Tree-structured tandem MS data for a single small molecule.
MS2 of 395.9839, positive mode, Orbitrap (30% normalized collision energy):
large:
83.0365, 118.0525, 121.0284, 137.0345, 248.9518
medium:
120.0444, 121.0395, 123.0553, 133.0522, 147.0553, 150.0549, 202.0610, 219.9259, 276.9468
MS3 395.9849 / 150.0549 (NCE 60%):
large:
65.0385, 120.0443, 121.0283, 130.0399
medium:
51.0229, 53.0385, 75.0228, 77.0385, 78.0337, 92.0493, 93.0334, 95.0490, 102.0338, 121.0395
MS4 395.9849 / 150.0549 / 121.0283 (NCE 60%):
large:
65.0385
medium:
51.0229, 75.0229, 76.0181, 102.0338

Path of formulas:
C14H11IN3O3+, minus C6H3IN2O gives C8H8NO2+, minus CH3N gives C7H5O2+
Q: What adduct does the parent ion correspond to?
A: [M+H]+
Q: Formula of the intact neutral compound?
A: C14H10IN3O3
Q: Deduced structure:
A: Ic1ccc(C=NNC(=O)COc2ccccc2C#N)o1
